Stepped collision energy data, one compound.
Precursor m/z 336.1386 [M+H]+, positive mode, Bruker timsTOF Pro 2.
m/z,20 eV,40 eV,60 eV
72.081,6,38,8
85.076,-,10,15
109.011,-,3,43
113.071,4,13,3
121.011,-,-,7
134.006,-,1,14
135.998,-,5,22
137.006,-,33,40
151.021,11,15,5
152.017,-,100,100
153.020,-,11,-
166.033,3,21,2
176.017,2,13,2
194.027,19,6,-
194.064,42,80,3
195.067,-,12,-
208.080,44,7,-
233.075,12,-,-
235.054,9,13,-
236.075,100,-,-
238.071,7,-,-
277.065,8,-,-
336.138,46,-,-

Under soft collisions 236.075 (C12H14NO2S+) leads; under hard collisions 152.017 (C7H6NOS+) leads.
{"formula": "C16H21N3O3S", "smiles": "c1ccc(SCC(=O)NC(C)C)c(C(=O)N2CCNC(=O)C2)c1"}
